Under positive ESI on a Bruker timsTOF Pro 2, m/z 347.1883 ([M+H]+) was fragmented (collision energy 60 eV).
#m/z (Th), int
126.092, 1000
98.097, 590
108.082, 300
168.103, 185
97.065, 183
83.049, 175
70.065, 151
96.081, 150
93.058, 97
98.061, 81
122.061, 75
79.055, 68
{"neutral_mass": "346.1805", "formula": "C18H23FN4O2", "smiles": "O=C(NC1CC1)C(O)C1CCN(Cc2nc3c(F)cccc3[nH]2)CC1"}
